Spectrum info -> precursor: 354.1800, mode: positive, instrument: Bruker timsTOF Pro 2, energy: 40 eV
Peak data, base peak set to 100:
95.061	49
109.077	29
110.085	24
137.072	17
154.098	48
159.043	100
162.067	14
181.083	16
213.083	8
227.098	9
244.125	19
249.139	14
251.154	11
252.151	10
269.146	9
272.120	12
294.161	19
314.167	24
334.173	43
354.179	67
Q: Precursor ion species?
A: [M+H]+
Q: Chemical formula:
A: C18H22F3N3O
Q: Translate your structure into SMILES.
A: CCCC(NC(=O)CCc1cncn1C)c1cccc(C(F)(F)F)c1
Q: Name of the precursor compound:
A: 3-(1-methyl-1H-imidazol-5-yl)-N-{1-[3-(trifluoromethyl)phenyl]butyl}propanamide
